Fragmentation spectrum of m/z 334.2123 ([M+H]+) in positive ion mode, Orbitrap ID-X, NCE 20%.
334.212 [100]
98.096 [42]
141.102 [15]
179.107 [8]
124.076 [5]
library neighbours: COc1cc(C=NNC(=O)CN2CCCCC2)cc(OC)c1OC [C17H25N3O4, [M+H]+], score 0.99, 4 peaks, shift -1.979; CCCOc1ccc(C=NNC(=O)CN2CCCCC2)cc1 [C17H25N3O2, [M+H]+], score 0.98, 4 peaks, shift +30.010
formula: C18H27N3O3
rdbe: 7
smiles: c1cc(OCC)c(OCC)cc1C=NNC(=O)CN1CCCCC1
name: N'-(3,4-diethoxybenzylidene)-2-(1-piperidinyl)acetohydrazide
